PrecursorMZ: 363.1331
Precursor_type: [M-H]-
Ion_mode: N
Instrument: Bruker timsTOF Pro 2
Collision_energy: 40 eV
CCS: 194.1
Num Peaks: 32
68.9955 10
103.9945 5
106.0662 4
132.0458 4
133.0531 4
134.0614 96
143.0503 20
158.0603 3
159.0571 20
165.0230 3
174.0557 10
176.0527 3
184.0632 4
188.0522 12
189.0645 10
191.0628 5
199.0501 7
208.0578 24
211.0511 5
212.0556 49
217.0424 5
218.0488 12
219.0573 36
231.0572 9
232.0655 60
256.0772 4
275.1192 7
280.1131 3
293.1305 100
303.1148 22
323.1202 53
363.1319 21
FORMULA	C19H19F3N2O2
SMILES	O=C(NC(CCc1ccccc1)C(F)(F)F)c1cc(C2CC2)[nH]c(=O)c1
NAME	6-cyclopropyl-2-oxo-N-(1,1,1-trifluoro-4-phenylbutan-2-yl)-1,2-dihydropyridine-4-carboxamide
